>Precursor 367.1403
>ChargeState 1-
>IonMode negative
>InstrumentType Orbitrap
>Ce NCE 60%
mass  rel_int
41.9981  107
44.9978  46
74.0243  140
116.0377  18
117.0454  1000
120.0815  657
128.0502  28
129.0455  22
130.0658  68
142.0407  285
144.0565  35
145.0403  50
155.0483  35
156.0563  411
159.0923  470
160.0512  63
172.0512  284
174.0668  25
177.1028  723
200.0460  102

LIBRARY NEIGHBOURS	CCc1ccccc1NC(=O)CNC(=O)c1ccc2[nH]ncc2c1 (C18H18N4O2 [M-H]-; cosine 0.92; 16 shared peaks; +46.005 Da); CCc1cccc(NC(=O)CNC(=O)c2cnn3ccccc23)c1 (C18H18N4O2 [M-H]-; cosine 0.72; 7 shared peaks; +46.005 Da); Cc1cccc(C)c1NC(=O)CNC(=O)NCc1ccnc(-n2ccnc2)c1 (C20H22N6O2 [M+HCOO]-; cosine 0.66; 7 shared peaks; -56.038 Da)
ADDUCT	[M+HCOO]-
NEUTRAL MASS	322.1430
CANDIDATE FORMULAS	C18H18N4O2 (-2.7 ppm), C9H20FN8O2P (-3.1 ppm), C15H27FO2S2 (-4.8 ppm); 21 CHNOPSFCl formulas within 5 ppm
FORMULA	C18H18N4O2
FRAGMENTS	177.1028 C10H13N2O-, 172.0512 C9H6N3O-, 159.0923 C10H11N2-, 156.0563 C9H6N3-, 142.0407 C8H4N3-, 120.0815 C8H10N-, 117.0454 C7H5N2-, 41.9981 CNO-
SMILES	c1(C(=O)NCC(=O)Nc2c(C)cccc2C)ccc2[nH]ncc2c1
